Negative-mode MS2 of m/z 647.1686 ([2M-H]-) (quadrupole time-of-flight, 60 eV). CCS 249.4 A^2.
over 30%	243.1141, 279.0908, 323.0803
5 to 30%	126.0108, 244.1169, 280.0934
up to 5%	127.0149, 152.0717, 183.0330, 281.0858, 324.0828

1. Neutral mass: 324.0877
2. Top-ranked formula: C15H17ClN2O4
3. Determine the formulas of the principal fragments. 323.0803 C15H16ClN2O4-; 279.0908 C14H16ClN2O2-; 243.1141 C14H15N2O2-; 183.0330 C8H8ClN2O-; 126.0108 C6H5ClN-
4. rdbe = 8
5. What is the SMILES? O=C(CN1CCCCCC1=O)Nc1cc(Cl)cc(C(=O)O)c1
